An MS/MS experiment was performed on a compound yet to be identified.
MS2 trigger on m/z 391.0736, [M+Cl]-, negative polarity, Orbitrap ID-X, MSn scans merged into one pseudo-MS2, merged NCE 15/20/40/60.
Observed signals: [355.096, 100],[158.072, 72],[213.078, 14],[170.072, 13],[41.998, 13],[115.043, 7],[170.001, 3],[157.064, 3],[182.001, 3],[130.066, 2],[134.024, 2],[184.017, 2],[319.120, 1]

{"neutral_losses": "ClH (hydrogen chloride) to 355.096", "diagnostic_ions": "41.998 = cyanate", "formula": "C18H17ClN4O2", "groups": "amide, methoxy, benzene ring, aryl chloride", "smiles": "N(CCc1nc(-c2ccccc2)n[nH]1)C(=O)c1cc(Cl)cc(OC)c1"}
